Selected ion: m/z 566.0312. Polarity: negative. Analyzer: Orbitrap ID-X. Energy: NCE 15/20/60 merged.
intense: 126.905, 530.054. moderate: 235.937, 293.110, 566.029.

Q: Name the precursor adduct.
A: [M+Cl]-
Q: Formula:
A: C21H21F3IN3O2
Q: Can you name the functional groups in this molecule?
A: amide; alcohol; secondary amine; aniline nitrogen; benzene ring; piperidine; aryl fluoride
Q: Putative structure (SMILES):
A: O=C(c1ccc(F)c(F)c1Nc1ccc(I)cc1F)N1CC(O)(C2CCCCN2)C1
Q: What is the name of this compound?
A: Cobimetinib
